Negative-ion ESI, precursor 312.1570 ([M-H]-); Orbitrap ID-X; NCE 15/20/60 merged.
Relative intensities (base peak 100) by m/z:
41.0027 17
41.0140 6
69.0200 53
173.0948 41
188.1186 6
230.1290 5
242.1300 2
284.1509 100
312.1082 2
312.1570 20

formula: C15H19N7O
groups: amide; benzene ring; imidazole
smiles: CC(C)c1nc2cc(NC(=O)CCn3cnnn3)ccc2n1C
